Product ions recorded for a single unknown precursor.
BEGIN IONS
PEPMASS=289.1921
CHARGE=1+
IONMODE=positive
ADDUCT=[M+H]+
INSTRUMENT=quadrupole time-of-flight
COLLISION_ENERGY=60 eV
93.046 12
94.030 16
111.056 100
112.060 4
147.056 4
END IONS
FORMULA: C17H24N2O2
SMILES: O=C(Nc1ncccc1OCC1CCCCC1)C1CCC1
